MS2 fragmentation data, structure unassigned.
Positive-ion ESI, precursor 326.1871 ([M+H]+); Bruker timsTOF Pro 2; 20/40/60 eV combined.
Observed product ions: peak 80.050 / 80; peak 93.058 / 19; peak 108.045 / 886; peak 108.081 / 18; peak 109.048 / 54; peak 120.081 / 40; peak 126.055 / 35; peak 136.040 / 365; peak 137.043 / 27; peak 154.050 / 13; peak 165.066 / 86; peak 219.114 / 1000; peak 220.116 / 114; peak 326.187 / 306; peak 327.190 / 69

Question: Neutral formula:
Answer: C19H23N3O2
Question: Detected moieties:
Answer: amide; phenol; aniline nitrogen; benzene ring; pyridine; piperidine
Question: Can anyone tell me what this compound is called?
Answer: 4-methyl-6-{4-[methyl(phenyl)amino]piperidine-1-carbonyl}pyridin-2-ol
Question: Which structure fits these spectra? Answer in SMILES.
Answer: Cc1cc(O)nc(C(=O)N2CCC(N(C)c3ccccc3)CC2)c1
